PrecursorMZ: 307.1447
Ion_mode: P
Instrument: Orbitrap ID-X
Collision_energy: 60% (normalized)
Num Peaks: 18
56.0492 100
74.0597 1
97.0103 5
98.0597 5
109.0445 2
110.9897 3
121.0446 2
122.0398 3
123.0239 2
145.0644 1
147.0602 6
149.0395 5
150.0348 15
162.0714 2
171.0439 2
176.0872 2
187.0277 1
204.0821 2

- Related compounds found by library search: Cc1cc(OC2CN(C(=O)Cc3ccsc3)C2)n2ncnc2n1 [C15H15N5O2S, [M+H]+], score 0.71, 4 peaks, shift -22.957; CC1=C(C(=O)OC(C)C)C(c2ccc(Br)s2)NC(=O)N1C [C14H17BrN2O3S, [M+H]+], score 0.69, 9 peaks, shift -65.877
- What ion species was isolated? [M+H]+
- Formula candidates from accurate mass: C13H23ClF4O (+0.2 ppm), C16H19FN2O3 (-1.8 ppm), C14H19ClN6 (+4.7 ppm); 20 CHNOPSFCl formulas within 5 ppm
- State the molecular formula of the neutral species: C16H19FN2O3
- Canonical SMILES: C(C)(C)OC(=O)C1=C(C)N(C)C(=O)NC1c1ccccc1F
